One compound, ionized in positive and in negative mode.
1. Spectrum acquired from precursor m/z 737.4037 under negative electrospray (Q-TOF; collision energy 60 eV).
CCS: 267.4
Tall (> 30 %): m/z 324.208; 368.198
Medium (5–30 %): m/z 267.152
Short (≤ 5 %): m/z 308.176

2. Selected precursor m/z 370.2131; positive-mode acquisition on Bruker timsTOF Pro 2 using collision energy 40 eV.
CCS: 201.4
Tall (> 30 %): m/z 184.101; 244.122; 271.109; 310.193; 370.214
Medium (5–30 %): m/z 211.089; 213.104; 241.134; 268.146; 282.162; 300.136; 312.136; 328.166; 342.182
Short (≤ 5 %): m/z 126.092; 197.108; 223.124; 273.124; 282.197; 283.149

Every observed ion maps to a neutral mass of 369.2055 from 737.4037 as [2M-H]-, 369.2058 from 370.2131 as [M+H]+.
Empirical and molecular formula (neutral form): C21H27N3O3. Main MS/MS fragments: from the [2M-H]- precursor, 368.198 C21H26N3O3-; 324.208 C20H26N3O-; 267.152 C17H19N2O-. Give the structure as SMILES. CCCN(C(=O)c1ccc(-n2nc(C)c(CCC(=O)O)c2C)cc1)C1CC1.
